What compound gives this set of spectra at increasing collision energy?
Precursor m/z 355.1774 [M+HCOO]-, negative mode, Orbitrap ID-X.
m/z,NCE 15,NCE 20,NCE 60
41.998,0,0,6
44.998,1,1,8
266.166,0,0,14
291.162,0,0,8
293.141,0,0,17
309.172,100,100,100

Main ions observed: 309.172 C18H21N4O-; 293.141 C17H17N4O-; 266.166 C17H20N3-. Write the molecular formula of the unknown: C18H22N4O. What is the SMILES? CC(C)(C)c1cc(Nc2ccc(C(N)=O)cc2)nc(C2CC2)n1.
